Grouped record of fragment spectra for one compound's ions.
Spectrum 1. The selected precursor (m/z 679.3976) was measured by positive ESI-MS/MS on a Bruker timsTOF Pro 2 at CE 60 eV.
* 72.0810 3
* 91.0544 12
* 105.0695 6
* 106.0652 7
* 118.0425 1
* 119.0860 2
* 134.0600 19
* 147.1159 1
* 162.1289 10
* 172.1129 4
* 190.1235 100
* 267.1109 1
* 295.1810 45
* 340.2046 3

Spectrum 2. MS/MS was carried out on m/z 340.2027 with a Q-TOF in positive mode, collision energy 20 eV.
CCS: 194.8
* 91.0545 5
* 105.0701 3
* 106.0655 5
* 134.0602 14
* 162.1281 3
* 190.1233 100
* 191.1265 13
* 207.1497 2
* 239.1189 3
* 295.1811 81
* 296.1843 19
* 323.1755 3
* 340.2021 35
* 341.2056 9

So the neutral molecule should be 339.1952 from 679.3976 as [2M+H]+; 339.1954 from 340.2027 as [M+H]+.
Deduce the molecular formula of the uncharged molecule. C20H25N3O2. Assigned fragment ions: from the [M+H]+ precursor, 295.1811 C19H23N2O+, 190.1233 C12H16NO+, 134.0602 C8H8NO+, 106.0655 C7H8N+, 91.0545 C7H7+. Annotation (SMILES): C(NC(C(N)=O)c1ccccc1)c1ccc(C(=O)NC(C)CC)cc1.
